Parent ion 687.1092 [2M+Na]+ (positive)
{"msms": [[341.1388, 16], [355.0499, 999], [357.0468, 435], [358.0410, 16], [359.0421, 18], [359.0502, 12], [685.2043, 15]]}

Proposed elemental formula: C13H17ClN2O4S. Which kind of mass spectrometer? Bruker timsTOF Pro 2. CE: 20/40/60 eV combined. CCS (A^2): 239.2.
